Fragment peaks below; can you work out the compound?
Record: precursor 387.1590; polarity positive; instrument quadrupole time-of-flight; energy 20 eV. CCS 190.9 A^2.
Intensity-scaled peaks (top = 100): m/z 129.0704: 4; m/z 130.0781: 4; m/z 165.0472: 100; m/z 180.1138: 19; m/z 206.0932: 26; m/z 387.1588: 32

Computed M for [M+H]+: 387.1590 - 1.0073 = 386.1517
Exam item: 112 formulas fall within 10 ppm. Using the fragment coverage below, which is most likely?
C13H23ClN10S +0.2 ppm, 100%
C20H23ClN4O2 +2.0 ppm, 100%
C16H16F2N10 -2.7 ppm, 100%
Fragment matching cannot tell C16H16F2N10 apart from C20H23ClN4O2; the correct formula is C20H23ClN4O2 (+2.0 ppm, RDBE 11).
Interpretation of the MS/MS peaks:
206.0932 C10H12N3O2+, loss of C10H12ClN
180.1138 C9H14N3O+, loss of C11H10ClNO
165.0472 C10H10Cl+, loss of C10H14N4O2
130.0781 C10H10+, loss of C10H14ClN4O2
129.0704 C10H9+, loss of C10H15ClN4O2
Possible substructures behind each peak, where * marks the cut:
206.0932 *C(=O)Nc1cccnc1N1CCOCC1
180.1138 *Nc1cccnc1N1CCOCC1
165.0472 *C(c1ccc(Cl)cc1)C1CC1
130.0781 *c1ccc(C(*)C2CC2)cc1
Hit: 3-[(4-chlorophenyl)(cyclopropyl)methyl]-1-[2-(morpholin-4-yl)pyridin-3-yl]urea, C20H23ClN4O2, C(NC(=O)Nc1cccnc1N1CCOCC1)(c1ccc(Cl)cc1)C1CC1
